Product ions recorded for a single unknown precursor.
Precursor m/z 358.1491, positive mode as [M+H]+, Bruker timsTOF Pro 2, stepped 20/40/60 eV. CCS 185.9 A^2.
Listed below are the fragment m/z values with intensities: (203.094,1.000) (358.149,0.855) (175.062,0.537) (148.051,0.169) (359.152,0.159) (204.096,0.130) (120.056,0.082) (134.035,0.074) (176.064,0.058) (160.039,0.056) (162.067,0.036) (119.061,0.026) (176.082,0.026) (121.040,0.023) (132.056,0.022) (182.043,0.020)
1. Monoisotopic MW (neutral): 357.1413
2. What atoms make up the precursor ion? C15H19F3N5O2+
3. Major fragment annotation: 134.035 C6H4N3O+, 120.056 C6H6N3+
4. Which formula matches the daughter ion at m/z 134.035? C6H4N3O+
5. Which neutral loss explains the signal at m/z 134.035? C9H15F3N2O
6. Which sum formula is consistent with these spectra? C15H18F3N5O2
7. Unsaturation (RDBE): 8
8. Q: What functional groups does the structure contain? amide; alcohol; pyrrolidine; pyrazole; trifluoromethyl
9. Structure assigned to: 1-{1-ethyl-1'-methyl-1H,1'H-[3,4'-bipyrazole]-4-carbonyl}-3-(trifluoromethyl)pyrrolidin-3-ol
10. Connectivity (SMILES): CCn1cc(C(=O)N2CCC(O)(C(F)(F)F)C2)c(-c2cnn(C)c2)n1
